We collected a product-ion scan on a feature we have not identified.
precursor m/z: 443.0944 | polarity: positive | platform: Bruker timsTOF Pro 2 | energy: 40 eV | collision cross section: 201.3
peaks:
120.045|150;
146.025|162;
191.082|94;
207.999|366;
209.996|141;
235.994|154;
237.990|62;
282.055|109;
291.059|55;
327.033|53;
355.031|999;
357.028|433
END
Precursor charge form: [M+H]+. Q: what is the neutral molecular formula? C21H19ClN4O3S. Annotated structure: NC(=O)CCNC(=O)c1cccc(NC(=O)Cc2csc(-c3ccccc3Cl)n2)c1.
